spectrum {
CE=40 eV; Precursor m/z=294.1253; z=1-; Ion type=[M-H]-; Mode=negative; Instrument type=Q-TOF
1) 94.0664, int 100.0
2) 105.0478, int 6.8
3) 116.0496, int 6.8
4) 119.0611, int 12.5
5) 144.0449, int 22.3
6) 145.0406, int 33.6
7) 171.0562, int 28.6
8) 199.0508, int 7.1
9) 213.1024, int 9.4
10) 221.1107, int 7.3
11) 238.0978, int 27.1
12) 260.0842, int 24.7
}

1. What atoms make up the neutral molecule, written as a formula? C17H17N3O2
2. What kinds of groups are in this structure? amide; benzene ring; alkyne
3. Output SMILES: C#CCNC(=O)c1ccccc1NC(=O)c1ccc(C)n1C
